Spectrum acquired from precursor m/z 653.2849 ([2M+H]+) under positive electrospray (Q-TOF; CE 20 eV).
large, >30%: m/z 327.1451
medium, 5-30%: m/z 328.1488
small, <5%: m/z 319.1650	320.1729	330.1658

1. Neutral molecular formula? C17H18N4O3
2. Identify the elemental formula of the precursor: C34H37N8O6+
